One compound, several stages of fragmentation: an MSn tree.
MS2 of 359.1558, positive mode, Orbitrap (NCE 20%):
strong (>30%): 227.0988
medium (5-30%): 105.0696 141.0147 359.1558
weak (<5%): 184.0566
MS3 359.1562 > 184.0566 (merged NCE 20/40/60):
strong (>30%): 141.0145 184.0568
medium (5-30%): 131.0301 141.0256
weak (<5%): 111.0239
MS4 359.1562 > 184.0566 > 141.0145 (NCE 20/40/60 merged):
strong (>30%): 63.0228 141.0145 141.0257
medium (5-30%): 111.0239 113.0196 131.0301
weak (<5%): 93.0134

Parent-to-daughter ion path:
C20H21F2N2O2+ -(C11H13NO)-> C9H8F2NO+ -(C2H5N)-> C7H3F2O+
Q: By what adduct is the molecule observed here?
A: [M+H]+
Q: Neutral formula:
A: C20H20F2N2O2
Q: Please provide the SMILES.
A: c1cc(CC(=O)N2CCN(C(=O)c3ccc(F)cc3F)CC2)ccc1C
